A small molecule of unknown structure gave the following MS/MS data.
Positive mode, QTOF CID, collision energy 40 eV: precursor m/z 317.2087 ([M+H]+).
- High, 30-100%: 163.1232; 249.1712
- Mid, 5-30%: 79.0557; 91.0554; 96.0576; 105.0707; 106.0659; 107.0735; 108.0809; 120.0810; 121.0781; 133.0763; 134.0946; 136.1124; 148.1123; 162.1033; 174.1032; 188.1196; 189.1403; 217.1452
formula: C16H24N6O
smiles: COCc1n[nH]c(C2CN(CCn3ccnc3)CC2C2CC2)n1
